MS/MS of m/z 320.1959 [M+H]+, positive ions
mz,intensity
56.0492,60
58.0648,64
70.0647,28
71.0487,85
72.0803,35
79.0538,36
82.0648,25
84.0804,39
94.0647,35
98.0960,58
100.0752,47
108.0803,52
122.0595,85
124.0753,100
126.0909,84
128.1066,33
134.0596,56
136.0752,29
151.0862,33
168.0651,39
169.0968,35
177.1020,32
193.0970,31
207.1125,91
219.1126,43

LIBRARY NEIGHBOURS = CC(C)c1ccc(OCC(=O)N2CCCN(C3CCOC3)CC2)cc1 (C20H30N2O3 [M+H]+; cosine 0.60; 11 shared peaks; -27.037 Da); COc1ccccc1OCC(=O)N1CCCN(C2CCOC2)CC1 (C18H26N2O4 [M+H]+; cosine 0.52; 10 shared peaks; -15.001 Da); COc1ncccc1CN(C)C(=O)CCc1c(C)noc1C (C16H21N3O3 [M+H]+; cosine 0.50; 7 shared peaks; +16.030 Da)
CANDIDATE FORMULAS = C12H25F4N3O2 (+1.0 ppm), C10H22FN9O2 (+1.8 ppm), C15H27F2N3S (-2.4 ppm), C17H25N3O3 (-3.0 ppm), C15H24F3N3O (+4.6 ppm); 8 CHNOPSFCl formulas within 5 ppm
FORMULA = C17H25N3O3
FRAGMENTS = 207.1125 C11H15N2O2+, 124.0753 C7H10NO+, 122.0595 C7H8NO+
SMILES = O=C(c1noc2c1CCCC2)N1CCCN(C2CCOC2)CC1
INSTRUMENT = Orbitrap ID-X
COLLISION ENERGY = NCE 60
